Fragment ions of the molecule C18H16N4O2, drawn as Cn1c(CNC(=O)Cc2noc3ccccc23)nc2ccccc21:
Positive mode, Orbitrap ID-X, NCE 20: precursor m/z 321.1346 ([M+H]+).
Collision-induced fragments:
strong (>30%): 321.135 [C18H17N4O2+] 162.103 [C9H12N3+] 145.076 [C9H9N2+]
medium (5-30%): 188.082 [C10H10N3O+] 160.039 [C9H6NO2+]
